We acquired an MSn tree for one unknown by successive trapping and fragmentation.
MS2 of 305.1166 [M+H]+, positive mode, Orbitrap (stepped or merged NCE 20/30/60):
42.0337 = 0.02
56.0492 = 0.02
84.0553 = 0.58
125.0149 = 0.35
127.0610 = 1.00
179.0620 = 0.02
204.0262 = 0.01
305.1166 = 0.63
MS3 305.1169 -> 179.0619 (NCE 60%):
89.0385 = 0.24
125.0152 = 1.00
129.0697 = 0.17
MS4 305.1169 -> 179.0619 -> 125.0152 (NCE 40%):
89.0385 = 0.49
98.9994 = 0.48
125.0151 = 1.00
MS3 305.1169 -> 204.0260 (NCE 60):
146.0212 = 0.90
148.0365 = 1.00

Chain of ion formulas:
C15H18ClN4O+ -(C4H6N4O)-> C11H12Cl+ -(C4H6)-> C7H6Cl+
Which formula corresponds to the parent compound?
C15H17ClN4O
SMILES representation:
Cn1nncc1C(=O)NC(c1ccc(Cl)cc1)C1CCC1
